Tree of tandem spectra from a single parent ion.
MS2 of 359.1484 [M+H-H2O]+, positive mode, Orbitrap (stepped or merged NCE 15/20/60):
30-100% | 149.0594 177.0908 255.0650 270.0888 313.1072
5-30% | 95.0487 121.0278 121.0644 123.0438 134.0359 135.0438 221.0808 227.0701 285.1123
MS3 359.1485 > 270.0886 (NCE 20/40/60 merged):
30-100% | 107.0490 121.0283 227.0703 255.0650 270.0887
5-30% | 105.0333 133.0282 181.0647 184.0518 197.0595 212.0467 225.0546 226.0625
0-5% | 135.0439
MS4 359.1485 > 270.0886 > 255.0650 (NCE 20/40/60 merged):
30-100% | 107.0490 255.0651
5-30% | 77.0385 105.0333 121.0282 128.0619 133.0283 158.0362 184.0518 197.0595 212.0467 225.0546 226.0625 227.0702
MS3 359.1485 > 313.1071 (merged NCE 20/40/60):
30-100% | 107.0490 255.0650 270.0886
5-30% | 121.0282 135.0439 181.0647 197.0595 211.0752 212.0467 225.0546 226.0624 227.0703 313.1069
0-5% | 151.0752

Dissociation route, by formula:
C20H23O6+ -(C4H9O2)-> C16H14O4+ -(CH3)-> C15H11O4+
C20H23O6+ -(C2H6O)-> C18H17O5+
- Formula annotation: C20H24O7
- Connectivity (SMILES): C(Oc1ccccc1OC)(C(=O)OCC)C(O)c1ccc(OC)c(OC)c1
